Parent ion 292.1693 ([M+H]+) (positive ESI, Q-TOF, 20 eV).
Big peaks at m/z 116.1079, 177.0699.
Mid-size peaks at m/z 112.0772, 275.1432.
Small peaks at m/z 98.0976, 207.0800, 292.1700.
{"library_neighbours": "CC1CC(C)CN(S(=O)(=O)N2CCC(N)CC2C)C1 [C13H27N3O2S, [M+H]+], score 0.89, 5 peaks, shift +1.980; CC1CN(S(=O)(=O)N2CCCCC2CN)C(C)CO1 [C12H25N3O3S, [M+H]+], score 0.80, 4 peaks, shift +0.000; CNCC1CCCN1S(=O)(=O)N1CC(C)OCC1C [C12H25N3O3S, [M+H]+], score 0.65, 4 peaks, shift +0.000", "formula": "C12H25N3O3S", "fragments": "275.1432 C12H23N2O3S+; 177.0699 C6H13N2O2S+; 116.1079 C6H14NO+", "neutral_losses": "H3N (ammonia) to 275.1432", "smiles": "CC1CN(S(=O)(=O)N2CCC(N)CC2C)CC(C)O1"}
